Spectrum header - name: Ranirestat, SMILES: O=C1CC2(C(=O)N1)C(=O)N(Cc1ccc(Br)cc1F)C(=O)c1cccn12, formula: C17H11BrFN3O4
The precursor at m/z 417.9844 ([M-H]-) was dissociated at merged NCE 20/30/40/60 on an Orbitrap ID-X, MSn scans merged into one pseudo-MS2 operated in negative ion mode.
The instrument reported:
#m/z	norm. int.	ion
188.0225	100	C9H4N2O3-
41.9983	57	CNO-
78.9187	41	Br-
374.9770	37	C16H9BrFN2O3-
253.9616	36
282.9867	27	C14H8BrN2-
261.9500	24	C11H5BrNO2-
160.0277	19	C8H4N2O2-
